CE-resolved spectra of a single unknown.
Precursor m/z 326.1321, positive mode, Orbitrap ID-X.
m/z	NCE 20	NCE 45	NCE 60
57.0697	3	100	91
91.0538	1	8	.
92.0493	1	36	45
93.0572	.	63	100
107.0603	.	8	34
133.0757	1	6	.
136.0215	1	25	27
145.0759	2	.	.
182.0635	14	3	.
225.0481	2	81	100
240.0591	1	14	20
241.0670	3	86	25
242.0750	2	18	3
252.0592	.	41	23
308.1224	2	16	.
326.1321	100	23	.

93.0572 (C6H7N+) becomes the base peak at high energy, while 326.1321 (C18H20N3OS+) holds that role at low energy.
Which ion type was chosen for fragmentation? [M+H]+. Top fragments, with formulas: 308.1224 C18H18N3S+, 252.0592 C14H10N3S+, 242.0750 C13H12N3S+, 240.0591 C13H10N3S+, 225.0481 C13H9N2S+, 136.0215 C7H6NS+, 107.0603 C6H7N2+, 93.0572 C6H7N+. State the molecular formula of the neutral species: C18H19N3OS. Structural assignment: CC(C)(C)C(=O)N(Cc1ccccn1)c1nc2ccccc2s1.
